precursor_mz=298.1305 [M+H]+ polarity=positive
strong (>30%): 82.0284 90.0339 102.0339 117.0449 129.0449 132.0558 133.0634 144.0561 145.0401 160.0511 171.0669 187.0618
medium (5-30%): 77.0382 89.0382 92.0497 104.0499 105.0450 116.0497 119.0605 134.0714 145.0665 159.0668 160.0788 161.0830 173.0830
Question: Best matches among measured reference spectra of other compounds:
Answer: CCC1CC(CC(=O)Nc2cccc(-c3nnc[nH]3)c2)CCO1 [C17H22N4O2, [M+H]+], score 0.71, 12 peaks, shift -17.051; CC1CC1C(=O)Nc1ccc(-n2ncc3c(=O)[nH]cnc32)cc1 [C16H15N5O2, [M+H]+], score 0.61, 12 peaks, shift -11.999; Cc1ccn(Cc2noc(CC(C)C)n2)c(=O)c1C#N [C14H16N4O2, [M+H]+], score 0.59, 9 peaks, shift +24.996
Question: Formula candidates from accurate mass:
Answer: C15H15N5O2 (+2.2 ppm), C11H20FNO7 (+2.8 ppm), C8H20FN7S2 (+9.0 ppm); 25 CHNOPSFCl formulas within 10 ppm
Question: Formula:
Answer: C15H15N5O2
Question: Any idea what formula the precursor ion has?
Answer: C15H16N5O2+
Question: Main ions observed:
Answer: 187.0618 C9H7N4O+, 171.0669 C9H7N4+, 159.0668 C8H7N4+, 144.0561 C8H6N3+, 129.0449 C8H5N2+, 102.0339 C7H4N+, 90.0339 C6H4N+, 82.0284 C4H4NO+
Question: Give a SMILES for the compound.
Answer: CCn1cnnc1-c1cccc(NC(=O)c2cc(C)no2)c1
Question: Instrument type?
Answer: Bruker timsTOF Pro 2
Question: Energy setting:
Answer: 60 eV
Question: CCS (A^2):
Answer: 174.3
